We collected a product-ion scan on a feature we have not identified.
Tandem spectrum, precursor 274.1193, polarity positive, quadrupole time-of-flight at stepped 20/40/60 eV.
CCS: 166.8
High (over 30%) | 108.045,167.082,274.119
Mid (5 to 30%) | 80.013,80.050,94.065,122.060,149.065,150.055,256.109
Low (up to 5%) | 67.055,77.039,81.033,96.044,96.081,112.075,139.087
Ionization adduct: [M+H]+
Composition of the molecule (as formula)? C14H15N3O3
Proposed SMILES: O=C(NCc1ncccc1O)c1onc2c1CCCC2
